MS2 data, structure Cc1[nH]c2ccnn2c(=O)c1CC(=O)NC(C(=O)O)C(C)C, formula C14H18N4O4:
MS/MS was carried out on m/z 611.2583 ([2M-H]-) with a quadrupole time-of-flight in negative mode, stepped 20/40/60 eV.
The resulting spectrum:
117.0732  11.2 / 188.0477  62.2 / 189.0458  10.9 / 305.1255  100.0
CCS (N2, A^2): 278.9
